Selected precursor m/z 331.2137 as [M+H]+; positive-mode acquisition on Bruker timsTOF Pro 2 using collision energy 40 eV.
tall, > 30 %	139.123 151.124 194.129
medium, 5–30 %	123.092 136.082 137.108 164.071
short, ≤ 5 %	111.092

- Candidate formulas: C10H28ClFN8O (+1.7 ppm), C9H28FN8O2P (+2.2 ppm), C18H26N4O2 (+2.6 ppm), C17H30O6 (+6.6 ppm), C15H27F5N2 (-9.1 ppm); 20 CHNOPSFCl formulas within 10 ppm
- Proposed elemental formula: C18H26N4O2
- Fragmentation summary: 194.129 C10H16N3O+; 151.124 C9H15N2+; 139.123 C8H15N2+
- Functional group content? urea; furan; pyrazole
- Putative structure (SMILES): C1c2ccoc2CCCN1C(=O)NCc1c(CC)nn(C)c1CC
